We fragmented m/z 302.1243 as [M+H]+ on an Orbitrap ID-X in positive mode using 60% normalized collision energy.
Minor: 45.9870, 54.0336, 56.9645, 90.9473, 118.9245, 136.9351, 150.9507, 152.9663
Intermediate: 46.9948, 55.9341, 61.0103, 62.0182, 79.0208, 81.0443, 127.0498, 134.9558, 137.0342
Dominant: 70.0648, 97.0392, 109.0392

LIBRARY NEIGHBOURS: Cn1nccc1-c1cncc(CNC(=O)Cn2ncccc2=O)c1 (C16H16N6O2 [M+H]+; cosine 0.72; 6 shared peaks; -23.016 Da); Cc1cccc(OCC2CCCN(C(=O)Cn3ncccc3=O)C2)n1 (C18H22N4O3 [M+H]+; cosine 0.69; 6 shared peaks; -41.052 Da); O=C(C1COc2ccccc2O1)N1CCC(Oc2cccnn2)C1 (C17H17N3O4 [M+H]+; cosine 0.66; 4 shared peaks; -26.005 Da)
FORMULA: C14H15N5O3
FRAGMENTS: 137.0342 C6H5N2O2+; 109.0392 C5H5N2O+; 97.0392 C4H5N2O+; 81.0443 C4H5N2+; 70.0648 C4H8N+; 54.0336 C3H4N+
SMILES: O=C(Cn1ncccc1=O)N1CCC(Oc2cnccn2)C1
